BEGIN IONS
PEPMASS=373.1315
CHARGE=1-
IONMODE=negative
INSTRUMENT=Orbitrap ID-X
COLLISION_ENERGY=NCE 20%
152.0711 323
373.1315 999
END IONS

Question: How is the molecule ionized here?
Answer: [M-H]-
Question: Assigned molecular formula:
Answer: C20H23ClN2O3
Question: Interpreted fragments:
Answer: 152.0711 C8H10NO2-
Question: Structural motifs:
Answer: amide, imide, benzene ring, aryl chloride
Question: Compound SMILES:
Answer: CC(C(=O)NC1CCc2cc(Cl)ccc21)N1C(=O)C2CCCCC2C1=O
